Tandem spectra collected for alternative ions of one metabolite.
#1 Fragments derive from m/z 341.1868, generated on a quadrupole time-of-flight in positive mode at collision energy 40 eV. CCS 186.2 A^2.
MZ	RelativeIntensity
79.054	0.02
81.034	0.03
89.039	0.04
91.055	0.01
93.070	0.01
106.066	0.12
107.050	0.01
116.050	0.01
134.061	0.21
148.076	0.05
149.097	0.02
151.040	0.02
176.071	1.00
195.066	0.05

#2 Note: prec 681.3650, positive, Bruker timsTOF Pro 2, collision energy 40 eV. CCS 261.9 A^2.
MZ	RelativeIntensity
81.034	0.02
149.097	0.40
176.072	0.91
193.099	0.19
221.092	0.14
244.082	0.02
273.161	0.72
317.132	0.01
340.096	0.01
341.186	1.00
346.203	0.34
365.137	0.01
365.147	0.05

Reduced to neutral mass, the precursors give 340.1795 from 341.1868 as [M+H]+, 340.1789 from 681.3650 as [2M+H]+.
- Suggest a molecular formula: C20H24N2O3
- Major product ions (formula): from the [M+H]+ precursor, 176.071 C10H10NO2+; 148.076 C9H10NO+; 134.061 C8H8NO+; 106.066 C7H8N+; 89.039 C7H5+
- Annotation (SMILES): CC(=O)NCc1ccc(C(=O)N2CCC(C)CC2c2ccco2)cc1
